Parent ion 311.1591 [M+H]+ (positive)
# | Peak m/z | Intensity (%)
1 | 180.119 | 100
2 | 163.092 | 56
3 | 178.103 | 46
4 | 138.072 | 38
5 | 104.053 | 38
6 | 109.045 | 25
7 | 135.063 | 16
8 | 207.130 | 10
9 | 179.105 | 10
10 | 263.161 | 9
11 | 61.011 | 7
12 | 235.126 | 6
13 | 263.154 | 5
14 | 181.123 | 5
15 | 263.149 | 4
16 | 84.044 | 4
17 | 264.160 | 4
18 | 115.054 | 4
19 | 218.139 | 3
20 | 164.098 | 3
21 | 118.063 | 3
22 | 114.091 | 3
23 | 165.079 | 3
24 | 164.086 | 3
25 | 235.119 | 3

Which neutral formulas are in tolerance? C10H23ClN6O3 (-0.6 ppm), C16H23FN2OS (+1.0 ppm), C19H22N2S (+4.7 ppm), C15H28ClFOS (-4.9 ppm), C9H20F2N8S (+6.0 ppm); 31 CHNOPSFCl formulas within 10 ppm
Composition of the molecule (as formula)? C16H23FN2OS
Which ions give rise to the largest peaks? 180.119 C11H15FN+, 178.103 C11H13FN+, 163.092 C11H12F+
Annotated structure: CSCCC(N)C(=O)N1CC(c2ccc(F)cc2)CC1C
Instrument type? Bruker timsTOF Pro 2
Which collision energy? 40 eV
Collision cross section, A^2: 179.8
